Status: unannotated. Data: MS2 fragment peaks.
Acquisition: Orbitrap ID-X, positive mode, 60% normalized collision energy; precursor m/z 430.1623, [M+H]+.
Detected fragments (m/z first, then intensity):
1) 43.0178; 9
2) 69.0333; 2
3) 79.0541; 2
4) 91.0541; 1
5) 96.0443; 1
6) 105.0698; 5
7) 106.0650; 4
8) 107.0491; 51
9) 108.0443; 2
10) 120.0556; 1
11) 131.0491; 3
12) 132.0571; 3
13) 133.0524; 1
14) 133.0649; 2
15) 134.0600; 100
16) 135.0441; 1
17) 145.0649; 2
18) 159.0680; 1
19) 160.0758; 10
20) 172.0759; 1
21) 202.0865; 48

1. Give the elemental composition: C22H19N7O3
2. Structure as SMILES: COc1ccccc1-c1nc(Cn2nnc(-c3nc(-c4ccccn4)no3)c2C)c(C)o1
